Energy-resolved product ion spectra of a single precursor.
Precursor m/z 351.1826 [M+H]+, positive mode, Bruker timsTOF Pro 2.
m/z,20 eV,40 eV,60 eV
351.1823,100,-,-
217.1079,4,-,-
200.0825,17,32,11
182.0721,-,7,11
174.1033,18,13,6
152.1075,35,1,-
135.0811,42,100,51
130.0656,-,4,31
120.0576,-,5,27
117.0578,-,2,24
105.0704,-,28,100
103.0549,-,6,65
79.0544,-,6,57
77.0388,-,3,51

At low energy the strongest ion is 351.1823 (C20H23N4O2+), but at high energy 105.0704 (C8H9+) outgrows it.
fragments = 200.0825 C11H10N3O+; 182.0721 C11H8N3+; 174.1033 C10H12N3+; 152.1075 C9H14NO+; 135.0811 C9H11O+; 130.0656 C9H8N+; 117.0578 C8H7N+; 105.0704 C8H9+
formula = C20H22N4O2
smiles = COc1cccc(CCNC(=O)Nc2nn(C)cc2-c2ccccc2)c1
